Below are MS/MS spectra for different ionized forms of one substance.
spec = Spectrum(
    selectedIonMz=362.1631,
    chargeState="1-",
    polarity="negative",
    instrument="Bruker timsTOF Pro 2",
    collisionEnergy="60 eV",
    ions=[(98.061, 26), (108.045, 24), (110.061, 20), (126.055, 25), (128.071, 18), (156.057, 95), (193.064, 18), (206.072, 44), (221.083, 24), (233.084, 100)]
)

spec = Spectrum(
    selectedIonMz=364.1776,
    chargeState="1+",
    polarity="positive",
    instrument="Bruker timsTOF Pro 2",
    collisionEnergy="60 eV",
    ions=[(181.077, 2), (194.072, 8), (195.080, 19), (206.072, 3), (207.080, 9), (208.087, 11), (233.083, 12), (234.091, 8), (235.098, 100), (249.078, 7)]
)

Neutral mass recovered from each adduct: 363.1704 from 362.1631 as [M-H]-, 363.1703 from 364.1776 as [M+H]+.
1. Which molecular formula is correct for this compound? C20H21N5O2
2. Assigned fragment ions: from the [M+H]+ precursor, 235.098 C14H11N4+; 233.083 C14H9N4+; 208.087 C13H10N3+; 206.072 C13H8N3+; 194.072 C12H8N3+
3. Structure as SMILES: Cc1cc(NCC2(C(N)=O)CCOCC2)n2c(nc3ccccc32)c1C#N
